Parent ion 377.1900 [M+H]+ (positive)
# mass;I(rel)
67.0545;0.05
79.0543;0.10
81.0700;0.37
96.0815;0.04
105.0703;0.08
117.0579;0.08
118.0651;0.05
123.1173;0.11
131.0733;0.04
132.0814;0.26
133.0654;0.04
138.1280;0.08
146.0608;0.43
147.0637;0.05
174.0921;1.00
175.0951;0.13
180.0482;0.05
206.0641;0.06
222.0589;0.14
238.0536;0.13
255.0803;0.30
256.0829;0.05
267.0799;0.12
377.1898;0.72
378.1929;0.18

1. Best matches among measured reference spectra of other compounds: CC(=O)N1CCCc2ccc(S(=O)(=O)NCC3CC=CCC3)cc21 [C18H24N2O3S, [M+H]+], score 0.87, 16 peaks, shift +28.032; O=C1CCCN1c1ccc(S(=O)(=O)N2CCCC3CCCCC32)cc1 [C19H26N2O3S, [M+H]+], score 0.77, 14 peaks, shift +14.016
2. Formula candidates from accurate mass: C20H28N2O3S (+1.8 ppm), C10H29FN8O2S2 (-3.1 ppm), C17H32ClF3OS (+3.4 ppm), C14H28ClF3N4O2 (-6.8 ppm); 78 CHNOPSFCl formulas within 10 ppm
3. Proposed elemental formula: C20H28N2O3S
4. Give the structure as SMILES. CC(=O)N1CCCc2ccc(S(=O)(=O)N3CCCC3C3CCCC3)cc21
5. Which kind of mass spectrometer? Bruker timsTOF Pro 2
6. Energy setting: stepped 20/40/60 eV
7. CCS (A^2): 184.1
